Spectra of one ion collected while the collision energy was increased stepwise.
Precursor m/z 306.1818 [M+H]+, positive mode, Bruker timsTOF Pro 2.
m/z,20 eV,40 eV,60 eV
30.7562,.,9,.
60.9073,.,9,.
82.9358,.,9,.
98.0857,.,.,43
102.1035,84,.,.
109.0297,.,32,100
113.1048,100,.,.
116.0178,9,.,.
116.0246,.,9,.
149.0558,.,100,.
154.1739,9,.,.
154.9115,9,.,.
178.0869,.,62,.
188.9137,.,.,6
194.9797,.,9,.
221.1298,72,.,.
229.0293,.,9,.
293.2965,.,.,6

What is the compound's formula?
C16H23N3O3
Propose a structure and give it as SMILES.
c1(C(=O)N2CCN(C(C)C(=O)NC3CC3)CC2)ccoc1C
